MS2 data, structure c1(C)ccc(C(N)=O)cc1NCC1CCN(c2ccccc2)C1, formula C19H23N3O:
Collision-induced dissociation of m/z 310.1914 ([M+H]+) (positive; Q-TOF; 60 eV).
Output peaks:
{"data": {"77.0395": [100, "C6H5+"],"91.0549": [65, "C7H7+"],"104.0501": [79, "C7H6N+"],"106.0659": [63, "C7H8N+"],"117.0578": [35, "C8H7N+"],"118.0653": [46, "C8H8N+"],"120.0816": [42, "C8H10N+"],"130.0662": [46, "C9H8N+"],"132.0810": [25, "C9H10N+"],"143.0734": [53, "C10H9N+"],"144.0812": [60, "C10H10N+"],"156.0818": [24, "C11H10N+"],"157.0895": [24, "C11H11N+"],"158.0971": [32, "C11H12N+"],"160.1130": [24, "C11H14N+"],"163.0868": [23, "C9H11N2O+"]}}
CCS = 170.8
